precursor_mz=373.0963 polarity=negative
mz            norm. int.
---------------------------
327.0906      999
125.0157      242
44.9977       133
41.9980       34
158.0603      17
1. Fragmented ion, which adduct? [M+HCOO]-
2. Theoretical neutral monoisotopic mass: 328.0979
3. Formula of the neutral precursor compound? C18H17ClN2O2
4. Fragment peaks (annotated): 327.0906 C18H16ClN2O2-; 125.0157 C7H6Cl-; 41.9980 CNO-
5. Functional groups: amide; lactam; benzene ring; aryl chloride
6. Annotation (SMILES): O=C(Cc1ccc(Cl)cc1)NC1CC(=O)N(c2ccccc2)C1
7. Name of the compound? 2-(4-chlorophenyl)-N-(5-oxo-1-phenylpyrrolidin-3-yl)acetamide
8. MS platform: Orbitrap ID-X
9. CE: stepped or merged NCE 15/20/60
